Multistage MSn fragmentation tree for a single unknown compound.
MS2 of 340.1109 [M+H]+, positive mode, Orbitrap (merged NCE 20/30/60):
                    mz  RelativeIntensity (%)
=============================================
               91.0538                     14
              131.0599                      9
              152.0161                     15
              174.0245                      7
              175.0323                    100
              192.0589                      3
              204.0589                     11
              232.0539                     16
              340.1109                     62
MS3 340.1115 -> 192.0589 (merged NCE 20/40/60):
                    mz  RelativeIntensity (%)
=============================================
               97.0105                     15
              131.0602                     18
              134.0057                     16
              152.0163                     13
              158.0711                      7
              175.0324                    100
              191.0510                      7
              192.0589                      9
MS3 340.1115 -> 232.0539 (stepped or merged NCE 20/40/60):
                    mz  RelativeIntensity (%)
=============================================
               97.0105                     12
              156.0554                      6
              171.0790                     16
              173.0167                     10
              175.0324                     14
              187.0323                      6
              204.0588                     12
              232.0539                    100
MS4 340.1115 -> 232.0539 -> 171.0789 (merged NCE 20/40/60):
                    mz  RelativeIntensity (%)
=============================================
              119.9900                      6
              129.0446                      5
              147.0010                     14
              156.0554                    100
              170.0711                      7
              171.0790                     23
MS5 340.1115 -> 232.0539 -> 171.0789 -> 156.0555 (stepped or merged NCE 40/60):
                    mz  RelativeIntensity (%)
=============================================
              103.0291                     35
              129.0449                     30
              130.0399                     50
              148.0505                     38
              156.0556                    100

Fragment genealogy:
C18H18N3O2S+ -(C9H8O2)-> C9H10N3S+
C18H18N3O2S+ -(C7H8O)-> C11H10N3OS+
Question: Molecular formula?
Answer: C18H17N3O2S
Question: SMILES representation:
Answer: Cc1ccccc1OCC(=O)NCc1nccnc1-c1ccsc1
